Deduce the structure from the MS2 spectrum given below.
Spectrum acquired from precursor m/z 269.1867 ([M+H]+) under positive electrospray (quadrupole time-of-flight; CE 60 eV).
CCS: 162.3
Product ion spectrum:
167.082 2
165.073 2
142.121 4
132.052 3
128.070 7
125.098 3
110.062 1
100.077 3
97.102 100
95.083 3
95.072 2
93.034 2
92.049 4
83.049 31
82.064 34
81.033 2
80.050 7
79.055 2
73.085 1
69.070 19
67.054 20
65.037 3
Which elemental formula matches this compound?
C14H24N2O3
Structural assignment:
CCC1(C(=O)NCC2CCC(C(N)=O)O2)CCCC1
